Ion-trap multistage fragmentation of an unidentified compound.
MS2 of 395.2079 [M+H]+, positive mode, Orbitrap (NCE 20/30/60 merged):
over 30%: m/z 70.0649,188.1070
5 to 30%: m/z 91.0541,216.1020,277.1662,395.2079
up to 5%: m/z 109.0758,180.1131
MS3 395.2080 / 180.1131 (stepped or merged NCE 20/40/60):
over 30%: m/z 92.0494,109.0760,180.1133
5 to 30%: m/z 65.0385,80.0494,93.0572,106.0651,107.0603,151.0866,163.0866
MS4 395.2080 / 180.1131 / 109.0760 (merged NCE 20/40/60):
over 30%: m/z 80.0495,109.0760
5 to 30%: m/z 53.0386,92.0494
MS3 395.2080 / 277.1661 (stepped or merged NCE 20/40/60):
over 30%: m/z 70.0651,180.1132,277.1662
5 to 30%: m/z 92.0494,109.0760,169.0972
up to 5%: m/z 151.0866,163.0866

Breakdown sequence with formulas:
C22H27N4O3+, minus C13H13NO2 gives C9H14N3O+, minus C3H5NO gives C6H9N2+
C22H27N4O3+, minus C8H6O gives C14H21N4O2+
{"formula": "C22H26N4O3", "smiles": "C(=O)(CCNC(=O)C1CCCN1C(=O)Cc1ccccc1)NCc1cccnc1"}
